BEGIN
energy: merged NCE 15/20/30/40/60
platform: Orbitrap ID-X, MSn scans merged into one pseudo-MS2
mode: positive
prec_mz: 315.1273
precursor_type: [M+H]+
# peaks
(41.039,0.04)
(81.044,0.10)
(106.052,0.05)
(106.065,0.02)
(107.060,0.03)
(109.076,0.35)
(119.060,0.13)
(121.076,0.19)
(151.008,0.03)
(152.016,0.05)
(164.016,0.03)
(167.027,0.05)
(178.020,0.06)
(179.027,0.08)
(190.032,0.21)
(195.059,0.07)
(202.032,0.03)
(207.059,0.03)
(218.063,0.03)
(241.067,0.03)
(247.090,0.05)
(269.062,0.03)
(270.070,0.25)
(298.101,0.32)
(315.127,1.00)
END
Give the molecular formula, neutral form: C16H18N4OS. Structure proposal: CCOc1ccc2nc(N3CC(Cn4ccnc4)C3)sc2c1.
